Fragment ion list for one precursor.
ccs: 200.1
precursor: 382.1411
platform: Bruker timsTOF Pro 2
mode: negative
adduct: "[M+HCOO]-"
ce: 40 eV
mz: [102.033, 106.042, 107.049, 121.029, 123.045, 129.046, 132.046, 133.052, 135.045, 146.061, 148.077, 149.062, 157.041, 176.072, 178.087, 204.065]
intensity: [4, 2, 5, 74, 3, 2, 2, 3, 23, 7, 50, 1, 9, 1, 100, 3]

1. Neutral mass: 337.1426
2. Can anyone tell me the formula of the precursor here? C20H20N3O5-
3. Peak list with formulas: 178.087 C10H12NO2-, 157.041 C9H5N2O-, 148.077 C9H10NO-, 146.061 C9H8NO-, 135.045 C8H7O2-, 121.029 C7H5O2-, 107.049 C7H7O-, 102.033 C7H4N-
4. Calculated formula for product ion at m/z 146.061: C9H8NO-
5. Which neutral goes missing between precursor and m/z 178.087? C10H8N2O3
6. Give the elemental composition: C19H19N3O3
7. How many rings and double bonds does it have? 12
8. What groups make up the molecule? phenol; nitrile; urea; benzene ring; morpholine
9. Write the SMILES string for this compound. N#Cc1cccc(CNC(=O)N2CCOC(c3cccc(O)c3)C2)c1
